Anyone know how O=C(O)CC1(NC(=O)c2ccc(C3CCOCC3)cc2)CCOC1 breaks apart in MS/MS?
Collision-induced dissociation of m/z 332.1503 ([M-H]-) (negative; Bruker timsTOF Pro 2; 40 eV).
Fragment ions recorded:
204.103 = 100 C12H14NO2-, 161.097 = 7 C11H13O-, 288.160 = 6 C17H22NO3-, 332.151 = 4 C18H22NO5-, 97.029 = 4 C5H5O2-, 272.129 = 2 C16H18NO3-
Ion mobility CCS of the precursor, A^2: 191.5
